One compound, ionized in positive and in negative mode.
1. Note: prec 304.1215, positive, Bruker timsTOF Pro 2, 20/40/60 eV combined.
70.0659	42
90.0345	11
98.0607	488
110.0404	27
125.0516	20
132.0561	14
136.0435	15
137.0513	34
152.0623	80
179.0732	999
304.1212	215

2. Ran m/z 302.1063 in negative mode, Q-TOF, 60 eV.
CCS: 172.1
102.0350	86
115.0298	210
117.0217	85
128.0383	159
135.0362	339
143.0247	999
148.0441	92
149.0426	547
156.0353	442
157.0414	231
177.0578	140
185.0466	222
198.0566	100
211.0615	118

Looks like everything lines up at 303.1142 from 304.1215 as [M+H]+, 303.1136 from 302.1063 as [M-H]- neutral.
Formula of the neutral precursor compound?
C14H14FN5O2
Which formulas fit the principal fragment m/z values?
from the [M-H]- precursor, 211.0615 C11H7N4O-, 185.0466 C9H5N4O-, 177.0578 C8H6FN4-, 143.0247 C8H3N2O-, 135.0362 C7H4FN2-
Inferred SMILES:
O=C1CCCC(C(=O)Nc2ccc(-c3nc[nH]n3)cc2F)N1
